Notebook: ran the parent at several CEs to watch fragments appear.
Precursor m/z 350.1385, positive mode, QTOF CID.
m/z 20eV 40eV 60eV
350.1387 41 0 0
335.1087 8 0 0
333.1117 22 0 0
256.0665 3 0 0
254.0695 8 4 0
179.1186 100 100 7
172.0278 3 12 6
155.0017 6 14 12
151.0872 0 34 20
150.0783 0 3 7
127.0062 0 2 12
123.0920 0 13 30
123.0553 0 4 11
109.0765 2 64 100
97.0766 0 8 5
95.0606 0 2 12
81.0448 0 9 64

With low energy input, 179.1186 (C10H15N2O+) is the prominent product ion; with high energy input, 109.0765 (C6H9N2+) is.
{"adduct": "[M+H]+", "fragments": "333.1117 C16H18ClN4O2+; 179.1186 C10H15N2O+; 172.0278 C6H7ClN3O+; 155.0017 C6H4ClN2O+; 151.0872 C8H11N2O+; 127.0062 C5H4ClN2+; 123.0920 C7H11N2+; 123.0553 C6H7N2O+", "formula": "C16H20ClN5O2", "smiles": "C(N)(=O)c1cnc(NC2CCCOC2c2cnn(CC)c2)c(Cl)c1"}
